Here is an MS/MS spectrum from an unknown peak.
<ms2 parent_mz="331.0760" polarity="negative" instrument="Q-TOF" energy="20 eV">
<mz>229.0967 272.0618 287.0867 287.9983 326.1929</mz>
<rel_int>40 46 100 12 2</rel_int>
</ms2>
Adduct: [M-H]-. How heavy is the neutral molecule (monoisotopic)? 332.0831. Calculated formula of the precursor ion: C16H15N2O4S-. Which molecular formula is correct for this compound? C16H16N2O4S. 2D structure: O=C(O)c1csc(-c2cccc(CNC(=O)C3CCOC3)c2)n1. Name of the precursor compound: 2-(3-{[(oxolan-3-yl)formamido]methyl}phenyl)-1,3-thiazole-4-carboxylic acid.
